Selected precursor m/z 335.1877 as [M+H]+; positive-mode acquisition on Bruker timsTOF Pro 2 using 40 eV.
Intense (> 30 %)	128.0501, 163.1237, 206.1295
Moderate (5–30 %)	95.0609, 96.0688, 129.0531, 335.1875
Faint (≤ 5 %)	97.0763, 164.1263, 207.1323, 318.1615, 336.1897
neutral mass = 334.1794
fragments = 318.1615 C20H20N3O+, 206.1295 C11H16N3O+, 163.1237 C10H15N2+, 128.0501 C9H6N+, 97.0763 C5H9N2+, 96.0688 C5H8N2+, 95.0609 C5H7N2+
formula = C20H22N4O
rdbe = 12
groups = amide, benzene ring, pyridine, piperidine, imidazole
smiles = Cn1ccnc1CC1CCN(C(=O)c2ccc3ccccc3n2)CC1
